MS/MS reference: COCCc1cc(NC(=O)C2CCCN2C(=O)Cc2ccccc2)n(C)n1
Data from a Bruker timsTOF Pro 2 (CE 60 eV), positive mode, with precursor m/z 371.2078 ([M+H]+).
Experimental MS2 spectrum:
idx, m/z, relative abundance, annotation
1, 70.0657, 100, C4H8N+
2, 124.0880, 58, C6H10N3+
3, 91.0551, 34, C7H7+
4, 109.0643, 5, 
5, 83.0607, 5, C4H7N2+
6, 107.0615, 4, C6H7N2+
7, 80.0499, 4, C5H6N+
8, 95.0608, 3, C5H7N2+
